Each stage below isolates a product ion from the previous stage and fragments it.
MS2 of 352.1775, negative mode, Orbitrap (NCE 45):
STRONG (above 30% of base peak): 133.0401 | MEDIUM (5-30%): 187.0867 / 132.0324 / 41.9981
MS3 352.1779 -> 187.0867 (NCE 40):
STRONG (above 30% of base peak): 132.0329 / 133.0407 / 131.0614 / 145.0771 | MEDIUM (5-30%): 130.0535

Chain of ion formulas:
C19H22N5O2- -(C8H11N3O)-> C11H11N2O-
Which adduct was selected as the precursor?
[M-H]-
State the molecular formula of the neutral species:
C19H23N5O2
Report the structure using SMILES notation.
N1(C(=O)c2cc(C)nn2CC)CCC(n2c(=O)[nH]c3ccccc32)CC1
